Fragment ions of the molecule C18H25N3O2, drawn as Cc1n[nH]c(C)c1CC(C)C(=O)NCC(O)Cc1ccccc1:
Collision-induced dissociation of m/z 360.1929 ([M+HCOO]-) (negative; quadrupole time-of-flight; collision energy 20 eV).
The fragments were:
peak_mz;int (%)
222.1250;100
314.1878;72
296.1768;37
Ion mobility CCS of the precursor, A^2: 186.7
